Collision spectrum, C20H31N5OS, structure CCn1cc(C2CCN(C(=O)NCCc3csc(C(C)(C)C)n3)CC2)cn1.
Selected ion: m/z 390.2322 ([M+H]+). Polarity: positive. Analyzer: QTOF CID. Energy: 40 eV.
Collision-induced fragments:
+++ (over 30%) at m/z 211.091.
++ (5 to 30%) at m/z 163.124 168.085 178.098 180.150 206.130 213.088.
+ (up to 5%) at m/z 109.076.
CCS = 204.6
